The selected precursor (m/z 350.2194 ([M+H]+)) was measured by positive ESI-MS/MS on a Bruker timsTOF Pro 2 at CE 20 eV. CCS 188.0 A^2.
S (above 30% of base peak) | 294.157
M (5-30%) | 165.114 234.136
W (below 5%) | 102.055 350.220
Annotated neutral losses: C4H8 (butene) to 294.157. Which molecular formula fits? C17H27N5O3. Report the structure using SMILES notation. COC(=O)CN(CC(=O)N1CCN(c2ncccn2)CC1)C(C)(C)C.
